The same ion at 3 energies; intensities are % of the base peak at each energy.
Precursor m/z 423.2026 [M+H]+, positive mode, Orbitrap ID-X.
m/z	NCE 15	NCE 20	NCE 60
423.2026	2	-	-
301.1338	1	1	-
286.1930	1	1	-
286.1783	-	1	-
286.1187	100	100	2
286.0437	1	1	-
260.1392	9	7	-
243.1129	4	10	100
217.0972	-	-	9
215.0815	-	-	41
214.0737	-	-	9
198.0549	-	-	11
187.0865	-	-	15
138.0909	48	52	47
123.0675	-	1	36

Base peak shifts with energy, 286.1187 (C15H16N3O3+) first, then 243.1129 (C14H15N2O2+) at the top of the ramp.
fragments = 286.1187 C15H16N3O3+, 243.1129 C14H15N2O2+, 215.0815 C12H11N2O2+, 198.0549 C12H8NO2+, 187.0865 C11H11N2O+, 138.0909 C8H12NO+
formula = C23H26N4O4
smiles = C(CNC(=O)Nc1cc(C)ccc1OC)n1nc(-c2ccc(OCC)cc2)ccc1=O
